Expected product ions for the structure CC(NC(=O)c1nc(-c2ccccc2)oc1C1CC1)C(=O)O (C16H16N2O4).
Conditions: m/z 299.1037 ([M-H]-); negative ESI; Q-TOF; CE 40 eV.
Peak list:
Product m/z|Rel. Int. %|Annotation
77.0390|5|C6H5-
81.0345|4|
85.0285|9|C4H5O2-
117.0344|3|
120.0461|7|C7H6NO-
149.0350|4|C7H5N2O2-
184.0759|100|C12H10NO-
226.0744|10|C13H10N2O2-
CCS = 183.9
